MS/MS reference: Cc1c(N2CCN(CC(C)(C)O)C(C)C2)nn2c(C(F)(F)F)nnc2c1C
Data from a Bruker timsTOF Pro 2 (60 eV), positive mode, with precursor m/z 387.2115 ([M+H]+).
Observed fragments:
'107.062': 0.874
'108.082': 0.654
'146.077': 0.397
'147.094': 0.408
'158.072': 0.663
'159.093': 0.525
'160.091': 0.440
'172.088': 1.000
'175.124': 0.394
'186.103': 0.932
'200.119': 0.487
'201.126': 0.530
'242.067': 0.376
'258.099': 0.573
'297.109': 0.367 C12H12F3N6+
'298.126': 0.381 C13H15F3N5+
